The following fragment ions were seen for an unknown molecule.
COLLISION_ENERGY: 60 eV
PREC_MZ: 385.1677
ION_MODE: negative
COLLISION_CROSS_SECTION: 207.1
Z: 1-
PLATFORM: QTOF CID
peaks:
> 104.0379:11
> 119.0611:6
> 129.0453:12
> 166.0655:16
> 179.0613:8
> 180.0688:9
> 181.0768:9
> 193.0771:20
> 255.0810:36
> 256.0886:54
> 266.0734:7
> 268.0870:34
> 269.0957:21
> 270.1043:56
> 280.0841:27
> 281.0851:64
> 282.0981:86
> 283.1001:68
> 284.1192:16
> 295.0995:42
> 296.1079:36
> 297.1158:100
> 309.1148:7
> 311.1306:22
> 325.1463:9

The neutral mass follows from [M-H]- as 385.1677 + 1.0073 = 386.1750 Da.
Candidates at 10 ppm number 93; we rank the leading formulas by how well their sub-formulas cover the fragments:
C23H22N4O2 +1.8 ppm, 85%
C13H20F2N10O2 +2.8 ppm, 83%
C15H26N6O4S +3.5 ppm, 81%
C14H24FN8O2P +1.5 ppm, 75%
C20H23FN4O3 -1.1 ppm, 74%
Candidate C23H22N4O2 preferred (+1.8 ppm, RDBE 15); candidates such as C13H20F2N10O2 achieve the same coverage only with more heteroatom kinds.
Fragment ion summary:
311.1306 C20H15N4-, loss of C3H6O2 (methyl acetate or propionic acid)
297.1158 C19H13N4-, loss of C4H8O2
295.0995 C19H11N4-, loss of C4H10O2
270.1043 C18H12N3-, loss of C5H9NO2
268.0870 C18H10N3-, loss of C5H11NO2
256.0886 C17H10N3-, loss of C6H11NO2
193.0771 C13H9N2-, loss of C10H12N2O2
Observed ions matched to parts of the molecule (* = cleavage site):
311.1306 *c1c2c(nc3ccccc13)C(=Cc1cc(C#N)n(C)c1C)CN(*)C2
Formula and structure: C23H22N4O2; CCN1CC(=Cc2cc(C#N)n(C)c2C)c2nc3ccccc3c(C(=O)O)c2C1
